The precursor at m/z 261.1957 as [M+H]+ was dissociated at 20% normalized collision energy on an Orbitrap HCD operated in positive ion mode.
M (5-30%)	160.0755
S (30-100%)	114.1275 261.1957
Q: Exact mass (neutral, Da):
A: 260.1889
Q: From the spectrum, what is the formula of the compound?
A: C16H24N2O
Q: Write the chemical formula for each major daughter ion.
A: 160.0755 C10H10NO+; 114.1275 C7H16N+
Q: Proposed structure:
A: CCCN(CCC)CCc1cccc2c1CC(=O)N2
Q: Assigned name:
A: ropinirole
